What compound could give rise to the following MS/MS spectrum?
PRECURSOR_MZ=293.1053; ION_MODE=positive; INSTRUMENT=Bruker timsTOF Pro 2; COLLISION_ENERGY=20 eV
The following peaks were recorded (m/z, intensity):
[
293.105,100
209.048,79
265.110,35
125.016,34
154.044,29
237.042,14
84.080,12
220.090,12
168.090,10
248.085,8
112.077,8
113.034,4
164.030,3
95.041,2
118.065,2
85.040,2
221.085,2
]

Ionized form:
[M+H]+
Neutral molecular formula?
C15H17ClN2O2
2D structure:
O=C1NC(CC2CC2)C(=O)NC1Cc1ccccc1Cl
